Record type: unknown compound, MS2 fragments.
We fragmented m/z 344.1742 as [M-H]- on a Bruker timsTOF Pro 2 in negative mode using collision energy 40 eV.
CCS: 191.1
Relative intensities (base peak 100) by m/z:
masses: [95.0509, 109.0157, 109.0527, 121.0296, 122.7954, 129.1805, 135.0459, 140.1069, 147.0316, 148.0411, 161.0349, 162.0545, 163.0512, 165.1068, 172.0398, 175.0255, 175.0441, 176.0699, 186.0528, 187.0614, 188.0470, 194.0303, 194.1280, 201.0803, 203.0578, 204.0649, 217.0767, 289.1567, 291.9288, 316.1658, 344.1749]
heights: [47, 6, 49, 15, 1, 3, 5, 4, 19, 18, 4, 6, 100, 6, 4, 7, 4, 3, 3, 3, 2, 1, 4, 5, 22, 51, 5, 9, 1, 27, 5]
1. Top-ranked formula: C17H23N5O3
2. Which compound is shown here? N-{1-[2-(azepan-1-yl)-2-oxoethyl]-1H-1,2,4-triazol-3-yl}-5-ethylfuran-2-carboxamide
3. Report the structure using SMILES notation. CCc1ccc(C(=O)Nc2ncn(CC(=O)N3CCCCCC3)n2)o1
